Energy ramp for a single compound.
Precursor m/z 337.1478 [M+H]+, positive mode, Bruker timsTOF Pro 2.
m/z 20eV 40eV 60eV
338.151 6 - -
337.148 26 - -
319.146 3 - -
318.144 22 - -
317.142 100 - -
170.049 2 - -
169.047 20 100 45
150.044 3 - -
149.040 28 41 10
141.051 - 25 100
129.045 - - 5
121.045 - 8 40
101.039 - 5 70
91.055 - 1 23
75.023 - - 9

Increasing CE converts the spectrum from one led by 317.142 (C16H18FN4O2+) to one led by 141.051 (C8H7F2+).
FRAGMENTS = 317.142 C16H18FN4O2+, 169.047 C9H7F2O+, 141.051 C8H7F2+, 101.039 C8H5+
FORMULA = C16H18F2N4O2
SMILES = CC(F)(F)c1ccc(C(=O)N2CCCC(c3nc(=O)[nH][nH]3)C2)cc1
